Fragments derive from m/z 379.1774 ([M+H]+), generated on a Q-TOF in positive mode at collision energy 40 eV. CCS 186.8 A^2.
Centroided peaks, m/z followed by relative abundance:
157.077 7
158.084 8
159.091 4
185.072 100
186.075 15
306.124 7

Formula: C21H22N4O3
Smiles: Cc1nc2ccc(C(=O)Nc3ccc(OCC(=O)N(C)C)cc3)cc2nc1C
